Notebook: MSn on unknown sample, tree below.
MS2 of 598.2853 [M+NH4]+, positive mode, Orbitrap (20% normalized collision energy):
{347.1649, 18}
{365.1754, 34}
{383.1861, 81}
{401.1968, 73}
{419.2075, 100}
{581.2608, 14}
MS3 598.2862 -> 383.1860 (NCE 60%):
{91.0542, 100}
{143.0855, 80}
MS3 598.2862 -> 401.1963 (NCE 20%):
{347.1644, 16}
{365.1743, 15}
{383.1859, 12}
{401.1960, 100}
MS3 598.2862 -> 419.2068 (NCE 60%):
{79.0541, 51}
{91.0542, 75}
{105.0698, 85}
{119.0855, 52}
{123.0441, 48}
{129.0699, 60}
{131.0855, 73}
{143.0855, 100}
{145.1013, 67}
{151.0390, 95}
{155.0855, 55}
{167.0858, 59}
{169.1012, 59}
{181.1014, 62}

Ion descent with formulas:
C29H44NO12+ -(C6H17NO7)-> C23H27O5+
C29H44NO12+ -(C6H15NO6)-> C23H29O6+
C29H44NO12+ -(C6H13NO5)-> C23H31O7+
1. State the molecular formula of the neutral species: C29H40O12
2. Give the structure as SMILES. CC12CCC3C(CCC4(OC5OC(CO)C(O)C(O)C5O)C5OC5CCC34O)C1(O)CC(O)C2c1ccc(=O)oc1
